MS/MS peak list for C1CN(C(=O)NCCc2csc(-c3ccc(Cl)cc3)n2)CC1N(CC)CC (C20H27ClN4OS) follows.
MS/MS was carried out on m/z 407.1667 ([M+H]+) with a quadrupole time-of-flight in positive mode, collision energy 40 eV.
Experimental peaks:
70.066 9 C4H8N+
74.097 11 C4H12N+
114.128 6 C7H16N+
115.124 70 C6H15N2+
126.129 7 C8H16N+
141.103 26 C7H13N2O+
143.155 100 C8H19N2+
169.135 18 C9H17N2O+
222.015 38 C11H9ClNS+
265.020 72 C12H10ClN2OS+
CCS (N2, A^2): 191.7
